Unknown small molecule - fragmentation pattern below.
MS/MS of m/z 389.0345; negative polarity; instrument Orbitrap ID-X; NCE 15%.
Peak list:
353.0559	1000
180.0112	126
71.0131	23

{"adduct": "[M+Cl]-", "formula": "C16H13F3N2O2S", "groups": "amide, benzene ring, thiophene, trifluoromethyl", "smiles": "O=C(Nc1ccccc1C(F)(F)F)C1CN(C(=O)c2cccs2)C1"}
